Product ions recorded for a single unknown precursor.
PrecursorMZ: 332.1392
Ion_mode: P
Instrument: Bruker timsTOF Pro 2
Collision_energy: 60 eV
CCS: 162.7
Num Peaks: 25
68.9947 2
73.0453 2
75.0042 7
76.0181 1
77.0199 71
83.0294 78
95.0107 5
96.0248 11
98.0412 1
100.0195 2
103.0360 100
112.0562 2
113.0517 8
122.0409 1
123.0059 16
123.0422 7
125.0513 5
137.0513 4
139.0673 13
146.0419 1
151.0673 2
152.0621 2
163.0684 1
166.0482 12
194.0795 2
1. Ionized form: [M+H]+
2. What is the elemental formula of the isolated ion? C15H18F4N3O+
3. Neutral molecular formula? C15H17F4N3O
4. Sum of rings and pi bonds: 7
5. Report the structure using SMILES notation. O=C(N1CCN(c2ccc(F)cn2)CC1)C1(C(F)(F)F)CCC1
